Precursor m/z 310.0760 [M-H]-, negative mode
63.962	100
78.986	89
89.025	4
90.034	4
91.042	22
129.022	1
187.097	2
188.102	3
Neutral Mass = 311.0827
Candidate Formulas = C12H11F2N5O3 (+0.9 ppm), C14H17NO5S (+1.7 ppm), C8H15F5N3O2P (+3.4 ppm), C11H15F2NO7 (+5.2 ppm), C10H17NO10 (-6.3 ppm); 54 CHNOPSFCl formulas within 10 ppm
Formula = C14H17NO5S
Smiles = c1c(NC(=O)C2(CC)CC2)cc(S(C)(=O)=O)cc1C(=O)O
Instrument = Bruker timsTOF Pro 2
Collision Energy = 60 eV
Ccs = 183.4
